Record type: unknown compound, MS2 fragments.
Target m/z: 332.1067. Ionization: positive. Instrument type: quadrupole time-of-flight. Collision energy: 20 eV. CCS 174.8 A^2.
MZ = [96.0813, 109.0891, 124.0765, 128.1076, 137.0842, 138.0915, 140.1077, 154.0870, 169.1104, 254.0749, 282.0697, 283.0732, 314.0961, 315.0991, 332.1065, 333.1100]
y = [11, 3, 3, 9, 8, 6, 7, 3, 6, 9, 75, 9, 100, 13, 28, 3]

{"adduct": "[M+H]+", "neutral_mass": "331.0987", "precursor_ion": "C15H20ClFNO4+", "fragments": "314.0961 C15H18ClFNO3+, 282.0697 C14H14ClFNO2+, 96.0813 C6H10N+", "neutral_losses": "H2O (water) to 314.0961", "formula": "C15H19ClFNO4", "rdbe": "6", "groups": "amide, alcohol, methoxy, benzene ring, piperidine, aryl fluoride, aryl chloride", "smiles": "COCC1(O)CCN(C(=O)COc2ccc(F)cc2Cl)CC1"}
